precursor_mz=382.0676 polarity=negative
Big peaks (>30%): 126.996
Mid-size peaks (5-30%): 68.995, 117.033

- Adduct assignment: [M+HCOO]-
- Determine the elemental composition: C14H15ClF3NO3
- Annotate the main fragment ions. 126.996 C6H4ClO-; 117.033 C8H5O-; 68.995 CF3-
- Which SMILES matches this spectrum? CC(Oc1cccc(Cl)c1)C(=O)N1CCC(O)(C(F)(F)F)C1
- Which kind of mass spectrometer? Bruker timsTOF Pro 2
- Which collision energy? 60 eV
- Collision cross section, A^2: 179.0
